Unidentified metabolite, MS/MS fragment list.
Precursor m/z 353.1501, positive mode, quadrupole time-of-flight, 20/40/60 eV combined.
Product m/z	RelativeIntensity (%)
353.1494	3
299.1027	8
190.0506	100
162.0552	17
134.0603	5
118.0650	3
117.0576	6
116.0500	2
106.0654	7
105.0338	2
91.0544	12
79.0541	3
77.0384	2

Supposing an [M+H]+ ion, M works out to 353.1501 - 1.0073 = 352.1428 Da.
There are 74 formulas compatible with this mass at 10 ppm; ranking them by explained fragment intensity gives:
C13H20N8O2S -0.5 ppm, 100%
C20H20N2O4 +1.5 ppm, 100%
C15H21ClN6O2 +3.9 ppm, 100%
C14H21N6O3P +4.4 ppm, 100%
C17H21FN2O5 -1.8 ppm, 95%
Coverage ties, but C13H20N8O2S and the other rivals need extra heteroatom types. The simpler C20H20N2O4 is right (+1.5 ppm; RDBE 12).
MS2 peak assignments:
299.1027 C16H15N2O4+, loss of C4H6
190.0506 C10H8NO3+, loss of C10H13NO
162.0552 C9H8NO2+, loss of C11H13NO2
134.0603 C8H8NO+, loss of C12H13NO3
118.0650 C8H8N+, loss of C12H13NO4
117.0576 C8H7N+, loss of C12H14NO4
106.0654 C7H8N+, loss of C13H13NO4
91.0544 C7H7+, loss of C13H14N2O4
Rough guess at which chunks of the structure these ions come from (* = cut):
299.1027 *Oc1ccccc1NC(=O)c1cccc(N2CCOC2=O)c1
190.0506 *C(=O)c1cccc(N2CCOC2=O)c1
162.0552 *c1cccc(N2CCOC2=O)c1
The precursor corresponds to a C20H20N2O4 species with structure c1ccc(OCC2CC2)c(NC(=O)c2cccc(N3CCOC3=O)c2)c1.
